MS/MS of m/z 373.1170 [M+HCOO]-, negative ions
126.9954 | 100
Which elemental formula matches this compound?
C15H21ClN2O4
Fragment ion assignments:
126.9954 C6H4ClO-
Identify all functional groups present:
alcohol, urea, benzene ring, morpholine, aryl chloride
Tentative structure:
CC(CNC(=O)N1CCOC(CO)C1)Oc1cccc(Cl)c1
Identity:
N-[2-(3-chlorophenoxy)propyl]-2-(hydroxymethyl)morpholine-4-carboxamide
Instrument:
Bruker timsTOF Pro 2
Collision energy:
60 eV
CCS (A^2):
187.7
